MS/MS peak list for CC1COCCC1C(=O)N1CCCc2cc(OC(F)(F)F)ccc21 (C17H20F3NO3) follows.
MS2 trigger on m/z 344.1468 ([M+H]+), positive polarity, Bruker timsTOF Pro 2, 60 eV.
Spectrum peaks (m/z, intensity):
103.055 17
122.041 14
130.066 36
131.073 23 C9H9N+
133.046 16
140.050 25
150.036 27
190.048 59 C8H7F3NO+
201.042 26
202.048 24 C9H7F3NO+
216.028 100 C9H5F3NO2+
216.064 38
